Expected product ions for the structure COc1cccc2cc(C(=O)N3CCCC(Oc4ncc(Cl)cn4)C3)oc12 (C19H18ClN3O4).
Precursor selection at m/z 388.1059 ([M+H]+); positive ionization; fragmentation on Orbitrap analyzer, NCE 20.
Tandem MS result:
175.039 110 C10H7O3+
220.060 28
221.059 67
258.113 999 C15H16NO3+
